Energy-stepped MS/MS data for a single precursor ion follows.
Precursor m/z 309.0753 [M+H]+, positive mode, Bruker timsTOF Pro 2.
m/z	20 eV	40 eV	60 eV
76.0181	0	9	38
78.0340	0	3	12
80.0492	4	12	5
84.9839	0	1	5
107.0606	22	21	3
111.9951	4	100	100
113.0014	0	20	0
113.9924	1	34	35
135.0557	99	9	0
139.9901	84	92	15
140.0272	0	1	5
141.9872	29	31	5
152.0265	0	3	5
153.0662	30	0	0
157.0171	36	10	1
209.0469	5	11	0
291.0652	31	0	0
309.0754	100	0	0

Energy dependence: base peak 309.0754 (C13H14ClN4O3+) at low CE -> 111.9951 (C5H3ClN+) at high CE.
1. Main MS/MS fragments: 291.0652 C13H12ClN4O2+; 209.0469 C10H10ClN2O+; 157.0171 C6H6ClN2O+; 153.0662 C7H9N2O2+; 139.9901 C6H3ClNO+; 135.0557 C7H7N2O+; 111.9951 C5H3ClN+; 107.0606 C6H7N2+
2. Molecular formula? C13H13ClN4O3
3. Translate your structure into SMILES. O=C(NC1COCC1Oc1cn[nH]c1)c1cncc(Cl)c1
4. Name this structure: 5-chloro-N-[(3S,4S)-4-(1H-pyrazol-4-yloxy)oxolan-3-yl]pyridine-3-carboxamide
